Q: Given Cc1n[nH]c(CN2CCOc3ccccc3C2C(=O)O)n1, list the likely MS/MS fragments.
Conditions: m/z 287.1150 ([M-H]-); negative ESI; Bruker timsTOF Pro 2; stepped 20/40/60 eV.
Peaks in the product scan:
95.049 46 C6H7O-
106.042 7 C5H4N3-
137.084 100 C6H9N4-
148.074 4
243.126 29 C13H15N4O-
CCS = 166.5
